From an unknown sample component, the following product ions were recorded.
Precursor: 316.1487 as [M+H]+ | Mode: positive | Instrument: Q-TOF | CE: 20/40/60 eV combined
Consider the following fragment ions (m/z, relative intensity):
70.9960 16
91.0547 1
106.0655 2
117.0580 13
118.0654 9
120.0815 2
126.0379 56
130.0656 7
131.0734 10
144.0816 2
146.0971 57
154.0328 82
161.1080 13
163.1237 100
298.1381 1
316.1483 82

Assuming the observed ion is [M+H]+, M is 316.1487 - 1.0073 = 315.1414 Da.
35 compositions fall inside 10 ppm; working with C17H21N3OS (+2.8 ppm; RDBE 9).
Identify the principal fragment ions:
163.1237 C10H15N2+, loss of C7H7NOS
161.1080 C10H13N2+, loss of C7H9NOS
154.0328 C7H8NOS+, loss of C10H14N2
146.0971 C10H12N+, loss of C7H10N2OS
126.0379 C6H8NS+, loss of C11H14N2O
Parts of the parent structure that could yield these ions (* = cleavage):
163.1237 *N1CCC(c2ccccn2)CC1
161.1080 *N1CCC(c2ccccn2)CC1
154.0328 *C(=O)Cc1csc(CC)n1
146.0971 *CCC(CC*)c1ccccn1
Identity: 2-(2-ethyl-1,3-thiazol-4-yl)-1-[4-(pyridin-2-yl)piperidin-1-yl]ethan-1-one, C17H21N3OS, structure CCc1nc(CC(=O)N2CCC(c3ccccn3)CC2)cs1.
